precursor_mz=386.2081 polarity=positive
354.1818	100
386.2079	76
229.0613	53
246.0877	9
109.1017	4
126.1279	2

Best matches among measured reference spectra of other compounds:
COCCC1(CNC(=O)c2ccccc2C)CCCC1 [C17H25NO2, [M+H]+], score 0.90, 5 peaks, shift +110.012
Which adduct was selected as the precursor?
[M+H]+
What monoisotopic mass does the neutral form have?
385.2002
Which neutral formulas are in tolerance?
C18H28FN3O5 (-1.2 ppm), C21H27N3O4 (+1.7 ppm), C18H34ClF2NOS (-2.5 ppm), C19H24FN7O (-4.7 ppm), C15H36N3O2PS2 (+5.6 ppm); 63 CHNOPSFCl formulas within 10 ppm
What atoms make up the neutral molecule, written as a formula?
C21H27N3O4
Determine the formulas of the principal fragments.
354.1818 C20H24N3O3+, 246.0877 C12H12N3O3+, 229.0613 C12H9N2O3+, 109.1017 C8H13+
Top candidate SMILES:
COCCC1(CNC(=O)c2ccc(-n3ncc(C(=O)O)c3C)cc2)CCCC1
MS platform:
Bruker timsTOF Pro 2
CE:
20 eV
Collision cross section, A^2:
203.8
